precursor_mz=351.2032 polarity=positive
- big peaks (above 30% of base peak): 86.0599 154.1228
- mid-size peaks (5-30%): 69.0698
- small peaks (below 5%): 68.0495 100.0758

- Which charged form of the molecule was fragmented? [M+H]+
- Based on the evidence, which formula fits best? C17H26N4O4
- Structure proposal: Cc1noc(COC2CN(C(=O)C3COCCN3CC3CCC3)C2)n1
- Which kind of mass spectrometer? Bruker timsTOF Pro 2
- Which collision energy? 60 eV
- Collision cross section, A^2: 183.0
